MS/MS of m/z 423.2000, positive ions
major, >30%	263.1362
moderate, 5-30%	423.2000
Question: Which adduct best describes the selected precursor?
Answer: [M+H]+
Question: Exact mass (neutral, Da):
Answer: 422.1930
Question: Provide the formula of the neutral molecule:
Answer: C21H25F3N4O2
Question: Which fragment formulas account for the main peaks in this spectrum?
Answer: 263.1362 C12H18F3N2O+
Question: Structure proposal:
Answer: Cc1nc2ccccc2c(=O)n1CC1CCN(C2CCN(CC(F)(F)F)C2=O)CC1
Question: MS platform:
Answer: Orbitrap ID-X
Question: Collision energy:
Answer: NCE 20
